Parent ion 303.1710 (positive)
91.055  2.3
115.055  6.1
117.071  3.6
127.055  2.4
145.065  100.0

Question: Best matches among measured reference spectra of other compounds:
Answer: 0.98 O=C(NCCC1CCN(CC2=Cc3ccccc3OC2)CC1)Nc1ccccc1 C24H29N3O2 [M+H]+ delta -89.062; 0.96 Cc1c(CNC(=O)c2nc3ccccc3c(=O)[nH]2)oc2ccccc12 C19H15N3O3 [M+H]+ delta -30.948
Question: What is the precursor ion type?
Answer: [M+H]+
Question: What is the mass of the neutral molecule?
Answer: 302.1630
Question: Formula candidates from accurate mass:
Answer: C9H24ClFN6O2 (+1.3 ppm), C17H22N2O3 (+2.3 ppm), C14H26ClF3O (+4.3 ppm), C17H22F4 (-6.8 ppm); 21 CHNOPSFCl formulas within 10 ppm
Question: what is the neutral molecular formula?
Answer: C17H22N2O3
Question: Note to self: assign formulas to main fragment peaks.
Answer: 145.065 C10H9O+, 117.071 C9H9+, 115.055 C9H7+
Question: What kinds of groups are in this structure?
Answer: alcohol, urea, benzene ring, furan
Question: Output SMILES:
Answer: C1(NC(=O)NCc2oc3ccccc3c2C)CC(CCO)C1
Question: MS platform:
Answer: Bruker timsTOF Pro 2
Question: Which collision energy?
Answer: 40 eV
Question: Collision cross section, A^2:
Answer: 175.9
